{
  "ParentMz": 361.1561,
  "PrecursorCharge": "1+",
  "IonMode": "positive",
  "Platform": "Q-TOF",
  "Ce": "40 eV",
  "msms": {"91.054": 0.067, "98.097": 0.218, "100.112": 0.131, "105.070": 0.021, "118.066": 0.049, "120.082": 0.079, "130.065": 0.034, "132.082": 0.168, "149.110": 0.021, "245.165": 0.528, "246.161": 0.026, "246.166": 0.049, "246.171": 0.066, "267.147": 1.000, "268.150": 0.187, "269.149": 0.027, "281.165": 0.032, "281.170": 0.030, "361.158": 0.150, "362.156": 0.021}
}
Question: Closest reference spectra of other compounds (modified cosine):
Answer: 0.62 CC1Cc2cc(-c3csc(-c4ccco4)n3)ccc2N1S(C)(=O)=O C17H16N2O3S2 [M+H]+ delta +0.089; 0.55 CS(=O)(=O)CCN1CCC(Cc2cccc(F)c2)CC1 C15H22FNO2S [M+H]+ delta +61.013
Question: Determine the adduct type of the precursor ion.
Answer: [M+Na]+
Question: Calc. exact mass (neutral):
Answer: 338.1664
Question: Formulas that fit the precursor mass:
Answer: C25H22O (-0.6 ppm), C17H26N2O3S (+1.4 ppm), C20H22F4 (+3.3 ppm), C13H26N2O8 (-6.0 ppm), C14H30N2O3S2 (-8.6 ppm); 43 CHNOPSFCl formulas within 10 ppm
Question: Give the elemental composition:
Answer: C17H26N2O3S
Question: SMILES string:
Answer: CC1CCCN(C(=O)CNC(CS(C)(=O)=O)c2ccccc2)C1
